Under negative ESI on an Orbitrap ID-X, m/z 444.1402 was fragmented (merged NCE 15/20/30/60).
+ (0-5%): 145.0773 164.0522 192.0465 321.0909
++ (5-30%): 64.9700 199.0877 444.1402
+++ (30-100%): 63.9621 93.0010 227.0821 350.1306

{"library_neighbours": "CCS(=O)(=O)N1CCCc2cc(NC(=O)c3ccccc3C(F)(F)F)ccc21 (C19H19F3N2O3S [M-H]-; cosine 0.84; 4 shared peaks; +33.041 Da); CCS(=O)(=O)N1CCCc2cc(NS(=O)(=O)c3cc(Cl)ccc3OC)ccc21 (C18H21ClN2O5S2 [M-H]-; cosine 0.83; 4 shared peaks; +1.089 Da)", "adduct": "[M-H]-", "formula": "C22H24FN3O4S", "smiles": "CCS(=O)(=O)N1CCCc2cc(NC(=O)C3CC(=O)N(c4ccc(F)cc4)C3)ccc21"}
